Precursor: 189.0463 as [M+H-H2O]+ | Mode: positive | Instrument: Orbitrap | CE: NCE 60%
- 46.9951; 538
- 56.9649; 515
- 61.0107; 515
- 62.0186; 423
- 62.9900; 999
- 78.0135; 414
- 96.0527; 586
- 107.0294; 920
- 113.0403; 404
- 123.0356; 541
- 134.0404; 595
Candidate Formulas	C10H7FN2O2 (+2.1 ppm), C5H10F4N2S (-2.4 ppm), C7H8F2N2O3 (-3.4 ppm); 5 CHNOPSFCl formulas within 5 ppm
Formula	C10H7FN2O2
Name	3-(4-fluorophenyl)-1H-pyrazole-4-carboxylic acid
Smiles	O=C(O)c1cn[nH]c1-c1ccc(F)cc1
